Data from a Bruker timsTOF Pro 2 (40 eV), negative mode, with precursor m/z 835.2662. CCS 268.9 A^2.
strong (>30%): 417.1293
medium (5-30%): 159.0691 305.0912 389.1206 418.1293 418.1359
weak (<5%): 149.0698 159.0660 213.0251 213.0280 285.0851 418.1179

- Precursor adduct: [2M-H]-
- So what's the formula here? C19H17F3N6O2
- Tentative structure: c1(-c2nnn(C(C)C(=O)NCC(=O)Nc3ccc(F)c(F)c3F)n2)ccc(C)cc1
